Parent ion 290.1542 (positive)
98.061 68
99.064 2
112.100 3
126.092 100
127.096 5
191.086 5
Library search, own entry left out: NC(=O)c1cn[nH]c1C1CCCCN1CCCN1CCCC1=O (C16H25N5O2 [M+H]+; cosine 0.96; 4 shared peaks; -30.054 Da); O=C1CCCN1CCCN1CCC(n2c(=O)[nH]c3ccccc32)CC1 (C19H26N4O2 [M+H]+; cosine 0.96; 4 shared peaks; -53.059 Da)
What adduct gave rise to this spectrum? [M+H]+
Monoisotopic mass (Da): 289.1460
Neutral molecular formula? C12H23N3O3S
What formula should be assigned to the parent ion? C12H24N3O3S+
Loss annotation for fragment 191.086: C5H9NO
Canonical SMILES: C1CN(S(C)(=O)=O)CCN1CCNC(=O)C1CCC1
Instrument: Bruker timsTOF Pro 2
CE: 40 eV
Collision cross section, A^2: 168.1
